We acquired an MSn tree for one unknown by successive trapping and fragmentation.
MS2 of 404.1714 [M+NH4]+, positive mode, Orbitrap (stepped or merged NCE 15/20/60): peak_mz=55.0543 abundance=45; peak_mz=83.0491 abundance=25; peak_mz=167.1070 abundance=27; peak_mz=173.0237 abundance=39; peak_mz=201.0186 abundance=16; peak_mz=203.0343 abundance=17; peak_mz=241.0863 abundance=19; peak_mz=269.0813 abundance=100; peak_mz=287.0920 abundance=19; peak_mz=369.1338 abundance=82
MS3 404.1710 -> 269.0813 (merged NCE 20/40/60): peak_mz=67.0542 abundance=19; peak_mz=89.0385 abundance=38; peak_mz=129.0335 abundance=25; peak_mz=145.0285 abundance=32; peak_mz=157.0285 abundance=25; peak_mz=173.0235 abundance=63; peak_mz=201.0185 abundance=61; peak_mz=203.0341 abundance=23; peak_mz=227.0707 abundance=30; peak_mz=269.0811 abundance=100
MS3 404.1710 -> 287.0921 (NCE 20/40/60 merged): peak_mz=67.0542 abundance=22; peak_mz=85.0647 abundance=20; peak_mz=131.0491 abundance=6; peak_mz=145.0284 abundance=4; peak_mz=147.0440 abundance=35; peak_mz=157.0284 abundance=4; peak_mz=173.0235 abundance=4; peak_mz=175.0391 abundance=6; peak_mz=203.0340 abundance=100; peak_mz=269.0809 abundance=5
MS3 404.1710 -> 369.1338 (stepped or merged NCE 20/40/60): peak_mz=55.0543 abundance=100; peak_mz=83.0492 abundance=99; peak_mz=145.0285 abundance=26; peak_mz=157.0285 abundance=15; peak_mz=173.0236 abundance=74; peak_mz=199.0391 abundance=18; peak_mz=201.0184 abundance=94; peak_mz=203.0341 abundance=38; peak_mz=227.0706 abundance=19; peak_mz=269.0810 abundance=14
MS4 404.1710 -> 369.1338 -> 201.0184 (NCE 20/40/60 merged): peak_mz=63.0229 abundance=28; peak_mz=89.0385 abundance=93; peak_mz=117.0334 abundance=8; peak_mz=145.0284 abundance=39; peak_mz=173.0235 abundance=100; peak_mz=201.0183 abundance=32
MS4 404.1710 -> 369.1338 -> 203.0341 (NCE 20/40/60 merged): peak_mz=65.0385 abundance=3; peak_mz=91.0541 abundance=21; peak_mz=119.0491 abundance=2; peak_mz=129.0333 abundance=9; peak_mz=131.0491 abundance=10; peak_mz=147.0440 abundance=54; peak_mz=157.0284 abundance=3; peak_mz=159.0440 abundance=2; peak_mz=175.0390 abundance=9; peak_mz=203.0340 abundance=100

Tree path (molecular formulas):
C21H26NO7+ -(C5H13NO3)-> C16H13O4+
C21H26NO7+ -(C5H11NO2)-> C16H15O5+
C21H26NO7+ -(H5NO)-> C21H21O6+ -(C10H16O2)-> C11H5O4+
C21H26NO7+ -(H5NO)-> C21H21O6+ -(C10H14O2)-> C11H7O4+
Give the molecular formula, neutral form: C21H22O7
Which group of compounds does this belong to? Coumarins and derivatives / Furanocoumarins
Which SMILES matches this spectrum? CC=C(C)C(=O)OC(C)(C)C(O)COc1c2occc2cc2ccc(=O)oc12
Assigned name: [3-hydroxy-2-methyl-4-(7-oxofuro[3,2-g]chromen-9-yl)oxybutan-2-yl] (Z)-2-methylbut-2-enoate
